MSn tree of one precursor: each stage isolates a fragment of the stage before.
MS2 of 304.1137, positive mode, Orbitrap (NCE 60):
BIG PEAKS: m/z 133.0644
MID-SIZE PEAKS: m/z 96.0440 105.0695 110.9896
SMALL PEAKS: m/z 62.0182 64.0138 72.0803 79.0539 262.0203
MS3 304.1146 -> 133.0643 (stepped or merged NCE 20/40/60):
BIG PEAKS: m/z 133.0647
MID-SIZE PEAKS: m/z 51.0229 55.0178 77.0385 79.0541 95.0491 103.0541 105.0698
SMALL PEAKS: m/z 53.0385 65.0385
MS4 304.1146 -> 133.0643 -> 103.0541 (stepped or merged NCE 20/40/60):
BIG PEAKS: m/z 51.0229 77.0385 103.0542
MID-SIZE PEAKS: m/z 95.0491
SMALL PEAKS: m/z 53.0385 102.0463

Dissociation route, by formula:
C17H16F2NO2+ -(C8H7F2NO)-> C9H9O+ -(CH2O)-> C8H7+
Note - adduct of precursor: [M+H]+. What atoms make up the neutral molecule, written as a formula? C17H15F2NO2. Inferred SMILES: O=C(CCc1ccc2c(c1)CCO2)Nc1cc(F)ccc1F.
